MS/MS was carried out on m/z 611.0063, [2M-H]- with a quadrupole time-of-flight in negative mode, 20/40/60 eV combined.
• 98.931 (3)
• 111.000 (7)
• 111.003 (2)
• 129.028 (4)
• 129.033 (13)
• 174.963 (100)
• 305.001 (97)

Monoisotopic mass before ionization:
306.0077
Elemental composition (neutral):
C10H11ClN2O5S
Elemental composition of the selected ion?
C20H21Cl2N4O10S2-
Which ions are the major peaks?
305.001 C10H10ClN2O5S-, 174.963 C6H4ClO2S-, 111.000 C6H4Cl-
In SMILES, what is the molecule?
O=C(O)CNC(=O)CNS(=O)(=O)c1ccccc1Cl
What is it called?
2-[2-(2-chlorobenzenesulfonamido)acetamido]acetic acid
